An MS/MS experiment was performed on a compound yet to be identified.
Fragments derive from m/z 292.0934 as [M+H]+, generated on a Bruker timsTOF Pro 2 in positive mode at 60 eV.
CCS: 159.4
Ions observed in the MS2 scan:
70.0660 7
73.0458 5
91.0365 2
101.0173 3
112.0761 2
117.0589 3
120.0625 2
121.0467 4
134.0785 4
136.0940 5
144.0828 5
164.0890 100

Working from [M+H]+: M = 292.0934 - 1.0073 = 291.0861 Da.
formula_candidates=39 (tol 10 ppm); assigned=C11H15F2N3O2S; error=+2.8 ppm; rdbe=5
Diagnostic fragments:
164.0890 C7H12F2NO+, loss of C4H4N2OS
144.0828 C7H11FNO+, loss of C4H5FN2OS
136.0940 C6H12F2N+, loss of C5H4N2O2S
73.0458 C4H6F+, loss of C7H10FN3O2S
70.0660 C4H8N+, loss of C7H8F2N2O2S
Give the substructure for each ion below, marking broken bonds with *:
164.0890 *CN1CCOC(C)(C(F)F)C1
These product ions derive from CC1(C(F)F)CN(CC(=O)Nc2nccs2)CCO1, molecular formula C11H15F2N3O2S.
